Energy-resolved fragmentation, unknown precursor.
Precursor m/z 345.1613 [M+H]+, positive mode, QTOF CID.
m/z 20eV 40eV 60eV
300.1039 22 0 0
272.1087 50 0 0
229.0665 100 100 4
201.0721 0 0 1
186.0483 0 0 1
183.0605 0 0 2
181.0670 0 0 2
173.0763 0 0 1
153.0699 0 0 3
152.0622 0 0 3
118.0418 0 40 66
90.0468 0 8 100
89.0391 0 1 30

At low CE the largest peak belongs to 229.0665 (C14H10FO2+); by high CE, 90.0468 (C7H6+) is largest.
fragments	300.1039 C17H15FNO3+; 272.1087 C16H15FNO2+; 229.0665 C14H10FO2+; 118.0418 C8H6O+; 90.0468 C7H6+; 89.0391 C7H5+
formula	C19H21FN2O3
smiles	CC(NC(=O)c1cccc(COc2cccc(F)c2)c1)C(=O)N(C)C
name	2-({3-[(3-fluorophenoxy)methyl]phenyl}formamido)-N,N-dimethylpropanamide
